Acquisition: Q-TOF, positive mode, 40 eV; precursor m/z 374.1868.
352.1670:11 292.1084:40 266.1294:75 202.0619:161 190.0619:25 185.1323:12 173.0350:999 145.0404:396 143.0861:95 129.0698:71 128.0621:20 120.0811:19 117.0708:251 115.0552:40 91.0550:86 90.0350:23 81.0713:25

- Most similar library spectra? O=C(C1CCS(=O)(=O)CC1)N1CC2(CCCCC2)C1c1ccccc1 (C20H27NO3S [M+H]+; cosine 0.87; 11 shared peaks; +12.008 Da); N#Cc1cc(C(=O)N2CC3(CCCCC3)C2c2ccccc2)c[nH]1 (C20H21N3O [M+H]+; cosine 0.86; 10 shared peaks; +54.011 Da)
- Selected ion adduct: [M+H]+
- If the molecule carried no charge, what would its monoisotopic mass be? 373.1790
- Anyone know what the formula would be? C23H23N3O2
- Key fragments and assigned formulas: 173.0350 C9H5N2O2+; 145.0404 C8H5N2O+; 117.0708 C9H9+
- So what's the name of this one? 4-(3-phenyl-octahydro-1H-indole-1-carbonyl)-1,2-dihydrophthalazin-1-one
- Annotation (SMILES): O=C(c1n[nH]c(=O)c2ccccc12)N1CC(c2ccccc2)C2CCCCC21
